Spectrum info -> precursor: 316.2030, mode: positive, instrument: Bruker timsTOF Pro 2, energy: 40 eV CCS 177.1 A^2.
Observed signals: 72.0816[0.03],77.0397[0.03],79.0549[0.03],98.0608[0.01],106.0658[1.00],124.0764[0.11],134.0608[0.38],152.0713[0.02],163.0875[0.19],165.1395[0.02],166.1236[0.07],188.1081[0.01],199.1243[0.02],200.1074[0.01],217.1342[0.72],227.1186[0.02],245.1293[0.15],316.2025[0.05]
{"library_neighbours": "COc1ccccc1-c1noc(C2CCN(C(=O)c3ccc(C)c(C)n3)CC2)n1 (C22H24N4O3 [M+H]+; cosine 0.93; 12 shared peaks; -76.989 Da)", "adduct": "[M+H]+", "neutral_mass": "315.1947", "formula": "C18H25N3O2", "fragments": "245.1293 C14H17N2O2+, 217.1342 C13H17N2O+, 166.1236 C10H16NO+, 163.0875 C9H11N2O+, 134.0608 C8H8NO+, 124.0764 C7H10NO+, 106.0658 C7H8N+, 77.0397 C6H5+", "rdbe": "8", "smiles": "CCc1ccnc(C(=O)N2CCC(C(=O)N3CCCC3)CC2)c1"}
